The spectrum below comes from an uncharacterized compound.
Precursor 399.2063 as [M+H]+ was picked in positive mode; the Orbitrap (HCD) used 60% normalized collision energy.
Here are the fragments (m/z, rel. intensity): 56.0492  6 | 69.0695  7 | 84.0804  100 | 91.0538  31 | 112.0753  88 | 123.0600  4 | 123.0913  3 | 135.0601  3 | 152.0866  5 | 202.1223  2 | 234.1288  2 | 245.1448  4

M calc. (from [M+H]+): 399.2063 - 1.0073 = 398.1990 Da
Elemental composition C23H27FN2O3 (-3.9 ppm, RDBE 11), picked from 42 formulas within 5 ppm.
Fragments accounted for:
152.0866 C9H11FN+, loss of C14H17NO3
123.0600 C8H8F+, loss of C15H20N2O3
112.0753 C6H10NO+, loss of C17H18FNO2
91.0538 C7H7+, loss of C16H21FN2O3; benzyl/tropylium
84.0804 C5H10N+, loss of C18H18FNO3; tetrahydropyridinium (piperidine type)
69.0695 C5H9+, loss of C18H19FN2O3
56.0492 C3H6N+, loss of C20H22FNO3
Annotation: CC(O)(CNC(=O)C1CCCN(C(=O)Cc2ccccc2)C1)c1ccc(F)cc1, C23H27FN2O3
